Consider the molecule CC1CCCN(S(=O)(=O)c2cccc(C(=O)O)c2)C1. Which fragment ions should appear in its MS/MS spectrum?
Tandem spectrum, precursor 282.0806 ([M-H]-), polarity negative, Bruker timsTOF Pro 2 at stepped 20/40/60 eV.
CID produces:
INTENSE (30-100%) at m/z 162.059, 238.091, 282.081.
MODERATE (5-30%) at m/z 63.963, 64.970.
CCS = 168.7
